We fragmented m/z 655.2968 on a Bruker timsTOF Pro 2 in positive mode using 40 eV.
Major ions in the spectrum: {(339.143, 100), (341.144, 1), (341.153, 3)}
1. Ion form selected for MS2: [2M+Na]+
2. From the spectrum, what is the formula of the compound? C16H20N4O3
